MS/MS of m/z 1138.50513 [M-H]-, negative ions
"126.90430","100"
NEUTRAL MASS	1139.5120
FORMULA	C20H14I6N2O6
SMILES	C(CCCC(=O)Nc1c(I)cc(I)c(C(=O)O)c1I)C(=O)Nc1c(I)cc(I)c(C(=O)O)c1I
NAME	Iodipamide
INSTRUMENT	Orbitrap ID-X
COLLISION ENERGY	20% (normalized)
